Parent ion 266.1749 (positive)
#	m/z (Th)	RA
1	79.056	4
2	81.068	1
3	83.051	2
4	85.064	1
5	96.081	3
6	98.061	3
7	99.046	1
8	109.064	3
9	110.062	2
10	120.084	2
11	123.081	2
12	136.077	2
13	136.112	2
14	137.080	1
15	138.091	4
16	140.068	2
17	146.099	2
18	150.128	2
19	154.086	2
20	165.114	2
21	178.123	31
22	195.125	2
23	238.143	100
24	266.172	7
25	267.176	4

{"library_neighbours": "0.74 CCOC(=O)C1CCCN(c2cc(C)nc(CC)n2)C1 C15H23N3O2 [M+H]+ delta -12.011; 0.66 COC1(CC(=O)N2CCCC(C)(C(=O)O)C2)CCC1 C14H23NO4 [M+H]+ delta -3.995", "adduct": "[M+H-CH3OH]+", "formula": "C16H27NO4", "fragments": "238.143 C13H20NO3+; 178.123 C11H16NO+; 138.091 C8H12NO+; 98.061 C5H8NO+; 79.056 C6H7+", "smiles": "C(CC1(C(=O)N2CCCC(CCC(=O)O)C2)CCC1)OC", "instrument": "Bruker timsTOF Pro 2", "collision_energy": "40 eV", "ccs": "159.4"}
